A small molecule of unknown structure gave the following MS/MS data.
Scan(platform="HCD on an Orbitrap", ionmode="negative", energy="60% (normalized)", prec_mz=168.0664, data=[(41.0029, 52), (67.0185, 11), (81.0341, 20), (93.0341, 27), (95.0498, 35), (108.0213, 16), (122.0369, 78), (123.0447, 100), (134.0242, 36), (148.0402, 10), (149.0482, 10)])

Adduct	[M-H]-
Formula	C8H11NO3
Name	norepinephrine
Smiles	NCC(O)c1ccc(O)c(O)c1
Reported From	Vicia faba, Portulaca oleracea, Homo sapiens, Portulaca grandiflora
